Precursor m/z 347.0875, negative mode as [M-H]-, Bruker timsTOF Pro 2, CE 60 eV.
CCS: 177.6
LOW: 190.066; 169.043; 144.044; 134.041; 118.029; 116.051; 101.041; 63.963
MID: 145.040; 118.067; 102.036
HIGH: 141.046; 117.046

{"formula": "C17H17FN2O3S", "smiles": "N#Cc1ccc(F)c(CS(=O)(=O)NC(CO)Cc2ccccc2)c1", "name": "1-(5-cyano-2-fluorophenyl)-N-[(2R)-1-hydroxy-3-phenylpropan-2-yl]methanesulfonamide"}
